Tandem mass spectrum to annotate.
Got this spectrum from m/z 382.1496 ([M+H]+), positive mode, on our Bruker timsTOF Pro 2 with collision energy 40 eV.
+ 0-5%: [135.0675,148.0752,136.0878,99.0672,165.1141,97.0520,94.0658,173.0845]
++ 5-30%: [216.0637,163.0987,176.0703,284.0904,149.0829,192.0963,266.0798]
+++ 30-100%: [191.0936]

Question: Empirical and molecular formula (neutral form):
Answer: C17H18F3N5O2
Question: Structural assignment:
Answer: CC1=C(C(=O)Nc2ccc(OCC(F)(F)F)cc2)C(C)n2ncnc2N1C
Question: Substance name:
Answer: 4,5,7-trimethyl-N-[4-(2,2,2-trifluoroethoxy)phenyl]-4H,7H-[1,2,4]triazolo[1,5-a]pyrimidine-6-carboxamide
